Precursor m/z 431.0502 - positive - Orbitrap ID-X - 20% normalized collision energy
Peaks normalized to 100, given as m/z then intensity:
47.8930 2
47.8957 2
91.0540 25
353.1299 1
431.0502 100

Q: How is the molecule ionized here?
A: [M+H]+
Q: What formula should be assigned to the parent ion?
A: C22H16BrN4O+
Q: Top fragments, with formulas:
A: 91.0540 C7H7+
Q: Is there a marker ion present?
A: 91.0540 = benzyl/tropylium
Q: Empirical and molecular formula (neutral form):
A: C22H15BrN4O
Q: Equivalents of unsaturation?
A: 17
Q: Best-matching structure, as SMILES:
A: O=c1c2ccccc2n2c(-c3ccc(Br)cc3)nnc2n1Cc1ccccc1
